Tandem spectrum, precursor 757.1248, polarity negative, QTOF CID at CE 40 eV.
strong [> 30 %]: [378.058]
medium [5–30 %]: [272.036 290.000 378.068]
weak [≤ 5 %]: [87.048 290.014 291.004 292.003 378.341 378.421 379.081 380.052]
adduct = [2M-H]-
formula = C15H19ClFNO5S
smiles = c1c(Cl)cc(F)cc1S(=O)(=O)N1CCC(O)(C(C)(C)C(=O)O)CC1
